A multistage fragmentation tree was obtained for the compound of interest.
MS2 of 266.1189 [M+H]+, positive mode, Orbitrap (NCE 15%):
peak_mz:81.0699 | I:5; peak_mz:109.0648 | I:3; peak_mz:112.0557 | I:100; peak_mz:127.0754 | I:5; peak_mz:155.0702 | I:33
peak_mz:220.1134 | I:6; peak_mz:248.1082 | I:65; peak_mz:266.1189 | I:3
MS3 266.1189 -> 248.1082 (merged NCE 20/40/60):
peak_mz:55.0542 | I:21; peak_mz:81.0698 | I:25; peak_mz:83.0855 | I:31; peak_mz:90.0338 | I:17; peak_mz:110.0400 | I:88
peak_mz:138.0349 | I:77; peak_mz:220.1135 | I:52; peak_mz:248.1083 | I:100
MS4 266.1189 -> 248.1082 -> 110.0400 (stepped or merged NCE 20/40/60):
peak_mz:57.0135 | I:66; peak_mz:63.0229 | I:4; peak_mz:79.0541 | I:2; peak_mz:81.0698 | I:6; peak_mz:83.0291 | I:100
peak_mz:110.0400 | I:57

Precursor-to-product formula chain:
C14H17FNO3+ -(H2O)-> C14H15FNO2+ -(C8H10O2)-> C6H5FN+
Which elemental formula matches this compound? C14H16FNO3. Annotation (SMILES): O=C(O)C1CCCCC1C(=O)Nc1ccccc1F.
